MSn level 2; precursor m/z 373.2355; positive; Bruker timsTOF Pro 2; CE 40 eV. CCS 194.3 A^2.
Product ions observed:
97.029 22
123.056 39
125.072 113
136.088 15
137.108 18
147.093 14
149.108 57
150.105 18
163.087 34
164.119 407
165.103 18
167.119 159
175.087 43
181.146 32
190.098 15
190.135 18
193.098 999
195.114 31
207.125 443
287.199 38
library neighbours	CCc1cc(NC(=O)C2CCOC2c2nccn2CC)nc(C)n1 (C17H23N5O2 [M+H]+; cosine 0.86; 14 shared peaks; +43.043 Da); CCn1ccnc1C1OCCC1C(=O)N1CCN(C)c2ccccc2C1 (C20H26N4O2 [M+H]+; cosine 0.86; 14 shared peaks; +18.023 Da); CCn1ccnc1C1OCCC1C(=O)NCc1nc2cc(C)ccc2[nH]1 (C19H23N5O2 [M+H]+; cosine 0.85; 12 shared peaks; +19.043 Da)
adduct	[M+H]+
formula	C19H28N6O2
smiles	CCc1nc(C2CCN(C(=O)C3CCOC3c3nccn3CC)CC2)n[nH]1
